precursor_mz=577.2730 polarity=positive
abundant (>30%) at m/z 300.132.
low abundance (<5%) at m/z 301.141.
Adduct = [2M+Na]+
Neutral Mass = 277.1426
Formula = C14H19N3O3
Rdbe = 7
Instrument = Bruker timsTOF Pro 2
Collision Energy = 40 eV
Ccs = 237.6
